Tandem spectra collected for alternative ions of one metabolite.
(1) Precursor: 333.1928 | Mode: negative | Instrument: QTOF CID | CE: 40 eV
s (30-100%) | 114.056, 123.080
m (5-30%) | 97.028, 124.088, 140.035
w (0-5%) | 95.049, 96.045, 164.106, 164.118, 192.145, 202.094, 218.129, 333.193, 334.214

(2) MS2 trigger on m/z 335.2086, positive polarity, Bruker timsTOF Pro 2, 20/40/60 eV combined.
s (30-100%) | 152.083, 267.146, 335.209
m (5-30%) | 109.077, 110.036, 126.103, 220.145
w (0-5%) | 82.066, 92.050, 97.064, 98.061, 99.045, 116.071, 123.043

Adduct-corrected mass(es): 334.2001 from 333.1928 as [M-H]-; 334.2013 from 335.2086 as [M+H]+.
1. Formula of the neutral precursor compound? C17H26N4O3
2. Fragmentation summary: from the [M-H]- precursor, 140.035 C6H6NO3-, 124.088 C6H10N3-, 114.056 C5H8NO2-, 97.028 C5H5O2-
3. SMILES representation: CCCc1c(NC(=O)NC2CC(C(=O)O)C2)cnn1C1CCCC1
